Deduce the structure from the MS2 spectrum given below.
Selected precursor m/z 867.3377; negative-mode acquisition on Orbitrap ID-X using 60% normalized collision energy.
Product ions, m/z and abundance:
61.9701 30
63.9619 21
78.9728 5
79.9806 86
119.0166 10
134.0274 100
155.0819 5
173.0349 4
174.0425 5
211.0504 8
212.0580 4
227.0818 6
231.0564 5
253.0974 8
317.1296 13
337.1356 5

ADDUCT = [M-H]-
FORMULA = C40H52F4N6O9S
SMILES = c12ccc(OC)cc1nc1c(n2)C(F)(F)CCCCC2CC2OC(=O)NC(C(C)(C)C)C(=O)N2CC(O1)C(CC)C2C(=O)NC1(C(=O)NS(=O)(=O)C2(C)CC2)CC1C(F)F
NAME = Voxilaprevir
